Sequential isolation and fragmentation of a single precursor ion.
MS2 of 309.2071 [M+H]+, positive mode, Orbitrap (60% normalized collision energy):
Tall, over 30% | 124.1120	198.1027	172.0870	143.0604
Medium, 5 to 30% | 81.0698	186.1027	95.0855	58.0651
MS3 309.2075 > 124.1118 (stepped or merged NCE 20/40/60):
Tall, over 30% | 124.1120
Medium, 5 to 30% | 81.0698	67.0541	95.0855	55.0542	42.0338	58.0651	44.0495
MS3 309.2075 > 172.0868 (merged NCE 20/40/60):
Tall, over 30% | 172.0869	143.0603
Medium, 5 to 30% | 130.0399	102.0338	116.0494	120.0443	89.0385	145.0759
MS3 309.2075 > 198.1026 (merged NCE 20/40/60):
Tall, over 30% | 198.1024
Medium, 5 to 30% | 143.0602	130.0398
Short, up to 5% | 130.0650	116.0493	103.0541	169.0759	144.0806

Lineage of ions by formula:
C19H25N4+ -(C11H11N3)-> C8H14N+
C19H25N4+ -(C9H15N)-> C10H10N3+
C19H25N4+ -(C7H13N)-> C12H12N3+
Predicted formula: C19H24N4
Structure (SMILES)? c1cccc2c(C)nnc(N3CC(N4CC5CCCC5C4)C3)c12
